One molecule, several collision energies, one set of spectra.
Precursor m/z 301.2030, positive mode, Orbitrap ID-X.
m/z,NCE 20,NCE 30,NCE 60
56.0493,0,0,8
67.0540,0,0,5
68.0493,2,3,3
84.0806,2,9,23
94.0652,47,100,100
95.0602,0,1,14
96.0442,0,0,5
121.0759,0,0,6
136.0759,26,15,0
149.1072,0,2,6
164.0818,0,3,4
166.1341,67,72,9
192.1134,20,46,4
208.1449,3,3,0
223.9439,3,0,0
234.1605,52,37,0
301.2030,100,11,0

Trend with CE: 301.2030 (C17H25N4O+) dominant early, 94.0652 (C6H8N+) dominant late.
Adduct: [M+H]+
Assign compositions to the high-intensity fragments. 234.1605 C13H20N3O+, 192.1134 C10H14N3O+, 166.1341 C9H16N3+, 136.0759 C8H10NO+, 95.0602 C5H7N2+, 94.0652 C6H8N+, 84.0806 C5H10N+
Formula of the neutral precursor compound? C17H24N4O
Annotated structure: CC(CC(=O)N1CCC(c2ccnn2C)CC1)n1cccc1
